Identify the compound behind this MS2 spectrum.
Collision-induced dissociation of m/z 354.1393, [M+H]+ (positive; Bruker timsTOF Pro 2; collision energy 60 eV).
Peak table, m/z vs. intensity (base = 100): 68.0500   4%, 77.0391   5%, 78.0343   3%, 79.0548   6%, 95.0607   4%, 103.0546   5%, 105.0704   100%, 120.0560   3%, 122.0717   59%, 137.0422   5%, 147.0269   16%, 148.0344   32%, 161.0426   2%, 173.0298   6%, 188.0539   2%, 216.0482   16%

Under [M+H]+, neutral M equals 354.1393 - 1.0073 = 353.1320 Da.
Formula: C18H19N5OS, +2.8 ppm, RDBE 12 (one of 68 candidates at 10 ppm).
Fragment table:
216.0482 C12H10NOS+, loss of C6H10N4
173.0298 C10H7NS+, loss of C8H13N4O
122.0717 C6H8N3+, loss of C12H12N2OS
105.0704 C8H9+, loss of C10H11N5OS
103.0546 C8H7+, loss of C10H13N5OS
95.0607 C5H7N2+, loss of C13H13N3OS
79.0548 C6H7+, loss of C12H13N5OS
77.0391 C6H5+, loss of C12H15N5OS; phenyl
68.0500 C4H6N+, loss of C14H14N4OS
Structural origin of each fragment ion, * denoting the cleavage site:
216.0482 *C(=O)c1csc(Cc2ccc(C)cc2)n1
173.0298 *c1ccc(Cc2nc(*)cs2)cc1
122.0717 *C1CCCn2ncnc21
105.0704 *Cc1ccc(C)cc1
Spectrum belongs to 2-[(4-methylphenyl)methyl]-N-{5H,6H,7H,8H-[1,2,4]triazolo[1,5-a]pyridin-8-yl}-1,3-thiazole-4-carboxamide (C18H19N5OS); structure given as Cc1ccc(Cc2nc(C(=O)NC3CCCn4ncnc43)cs2)cc1.
